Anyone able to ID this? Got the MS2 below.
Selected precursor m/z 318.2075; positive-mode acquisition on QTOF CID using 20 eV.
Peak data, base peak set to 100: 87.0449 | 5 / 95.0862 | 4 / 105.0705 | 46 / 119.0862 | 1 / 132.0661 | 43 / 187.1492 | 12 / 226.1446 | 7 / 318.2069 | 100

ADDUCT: [M+H]+
FORMULA: C19H27NO3
SMILES: Cc1cccc(C2(CNC(=O)C3COCCO3)CCCCC2)c1
NAME: N-{[1-(3-methylphenyl)cyclohexyl]methyl}-1,4-dioxane-2-carboxamide
